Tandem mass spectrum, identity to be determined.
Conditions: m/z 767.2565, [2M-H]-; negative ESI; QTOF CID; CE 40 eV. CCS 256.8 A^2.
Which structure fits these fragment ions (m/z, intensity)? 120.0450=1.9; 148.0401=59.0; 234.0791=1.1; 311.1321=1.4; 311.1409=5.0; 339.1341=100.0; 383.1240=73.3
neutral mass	384.1321
formula	C20H20N2O6
groups	carboxylic acid; amide; lactam; methoxy; benzene ring
smiles	COc1ccc(CNC(=O)CCN2C(=O)COc3ccccc32)cc1C(=O)O
